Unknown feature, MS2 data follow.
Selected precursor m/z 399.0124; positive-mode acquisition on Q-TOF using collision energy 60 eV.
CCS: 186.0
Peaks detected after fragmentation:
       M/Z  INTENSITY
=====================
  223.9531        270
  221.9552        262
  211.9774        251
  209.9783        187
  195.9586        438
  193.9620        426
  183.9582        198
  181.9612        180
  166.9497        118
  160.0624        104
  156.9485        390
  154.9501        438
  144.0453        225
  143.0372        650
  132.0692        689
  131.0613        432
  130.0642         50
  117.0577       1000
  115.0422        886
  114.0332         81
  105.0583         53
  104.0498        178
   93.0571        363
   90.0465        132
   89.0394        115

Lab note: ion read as [M+H]+, so M = 399.0124 - 1.0073 = 398.0051 Da.
The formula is C14H15BrN4O3S (+0.8 ppm, RDBE 9).
Fragment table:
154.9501 C6H4Br+, loss of C8H12N4O3S
93.0571 C6H7N+, loss of C8H9BrN3O3S
Hence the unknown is CC1(NC(=O)c2cn(-c3cccc(Br)c3)nn2)CCS(=O)(=O)C1, corresponding to C14H15BrN4O3S.
